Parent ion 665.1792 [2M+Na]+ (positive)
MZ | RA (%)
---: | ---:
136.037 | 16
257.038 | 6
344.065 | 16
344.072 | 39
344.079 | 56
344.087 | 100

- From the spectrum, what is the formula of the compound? C15H16FN3O2S
- Calculated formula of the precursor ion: C30H32F2N6NaO4S2+
- Major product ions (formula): 136.037 C5H7NNaO2+
- Propose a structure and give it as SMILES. Cc1sc(NC(=O)C2CC(O)CN2)nc1-c1ccc(F)cc1
- What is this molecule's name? N-[4-(4-fluorophenyl)-5-methyl-1,3-thiazol-2-yl]-4-hydroxypyrrolidine-2-carboxamide
- MS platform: Bruker timsTOF Pro 2
- CE: 60 eV
- Collision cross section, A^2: 241.3
